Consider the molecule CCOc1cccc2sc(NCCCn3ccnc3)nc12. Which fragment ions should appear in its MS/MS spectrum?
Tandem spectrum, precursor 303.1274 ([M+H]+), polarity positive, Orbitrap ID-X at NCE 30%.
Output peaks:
strong (>30%): 235.090 [C12H15N2OS+]
medium (5-30%): 62.018 105.069 206.051 [C10H10N2OS+] 207.059 [C10H11N2OS+] 303.128 [C15H19N4OS+]
